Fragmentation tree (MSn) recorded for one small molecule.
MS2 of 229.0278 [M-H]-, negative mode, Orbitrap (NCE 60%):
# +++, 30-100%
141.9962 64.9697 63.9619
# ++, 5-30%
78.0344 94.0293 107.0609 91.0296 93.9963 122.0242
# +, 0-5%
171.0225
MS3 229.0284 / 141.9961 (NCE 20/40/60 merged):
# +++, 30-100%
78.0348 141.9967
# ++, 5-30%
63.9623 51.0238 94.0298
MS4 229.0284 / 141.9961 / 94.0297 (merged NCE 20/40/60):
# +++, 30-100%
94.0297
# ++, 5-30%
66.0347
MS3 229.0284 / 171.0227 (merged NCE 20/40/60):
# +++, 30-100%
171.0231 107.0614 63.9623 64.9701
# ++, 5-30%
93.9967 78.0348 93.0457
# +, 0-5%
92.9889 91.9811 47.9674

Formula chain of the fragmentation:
C8H9N2O4S-, minus C3H5NO2 gives C5H4NO2S-, minus OS gives C5H4NO-
C8H9N2O4S-, minus C2H2O2 gives C6H7N2O2S-
formula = C8H10N2O4S
smiles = CN(CC(=O)O)S(=O)(=O)c1cccnc1
